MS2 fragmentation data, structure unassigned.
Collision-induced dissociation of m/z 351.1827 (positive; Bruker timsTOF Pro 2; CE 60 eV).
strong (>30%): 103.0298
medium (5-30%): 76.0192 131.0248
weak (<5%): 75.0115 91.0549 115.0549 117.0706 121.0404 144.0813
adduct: [M+H]+
precursor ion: C20H23N4O2+
diagnostic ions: 91.0549 = benzyl/tropylium
formula: C20H22N4O2
rdbe: 12
smiles: CN(CC1OCCN(C)C1c1ccccc1)C(=O)c1ccc(C#N)cn1
